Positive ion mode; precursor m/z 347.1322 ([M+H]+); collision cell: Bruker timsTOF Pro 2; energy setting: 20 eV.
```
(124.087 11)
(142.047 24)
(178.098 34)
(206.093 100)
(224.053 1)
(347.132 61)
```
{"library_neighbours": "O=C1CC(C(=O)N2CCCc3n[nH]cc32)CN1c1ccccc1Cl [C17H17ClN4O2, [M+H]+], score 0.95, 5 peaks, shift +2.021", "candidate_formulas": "C12H19F5N4S (-0.4 ppm), C17H16F2N4O2 (+2.3 ppm), C22H16F2N2 (-9.3 ppm); 79 CHNOPSFCl formulas within 10 ppm", "formula": "C17H16F2N4O2", "smiles": "O=C1CC(C(=O)N2CCCc3n[nH]cc32)CN1c1ccc(F)cc1F"}
